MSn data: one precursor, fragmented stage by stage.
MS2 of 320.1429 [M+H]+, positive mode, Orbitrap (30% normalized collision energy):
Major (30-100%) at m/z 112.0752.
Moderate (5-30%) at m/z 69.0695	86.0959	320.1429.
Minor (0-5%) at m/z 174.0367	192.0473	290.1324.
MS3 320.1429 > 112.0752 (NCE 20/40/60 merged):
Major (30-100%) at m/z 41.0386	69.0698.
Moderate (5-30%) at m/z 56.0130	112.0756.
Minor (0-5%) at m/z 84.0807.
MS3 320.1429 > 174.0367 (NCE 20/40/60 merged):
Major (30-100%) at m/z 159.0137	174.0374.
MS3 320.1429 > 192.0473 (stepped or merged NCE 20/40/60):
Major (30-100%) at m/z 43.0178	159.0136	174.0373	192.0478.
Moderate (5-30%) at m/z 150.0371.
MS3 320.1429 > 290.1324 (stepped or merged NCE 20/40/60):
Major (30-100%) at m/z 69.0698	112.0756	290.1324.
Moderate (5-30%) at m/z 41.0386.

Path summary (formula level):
C16H22N3O2S+ -(C10H12N2OS)-> C6H10NO+
C16H22N3O2S+ -(C6H14N2O2)-> C10H8NS+
C16H22N3O2S+ -(C6H12N2O)-> C10H10NOS+
C16H22N3O2S+ -(CH2O)-> C15H20N3OS+
{"formula": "C16H21N3O2S", "smiles": "C1CCCN(C(=O)Nc2sc3c(c2C#N)CC(C)(C)OC3)C1", "name": "N-(3-cyano-5,5-dimethyl-4,7-dihydro-5H-thieno[2,3-c]pyran-2-yl)-1-piperidinecarboxamide"}
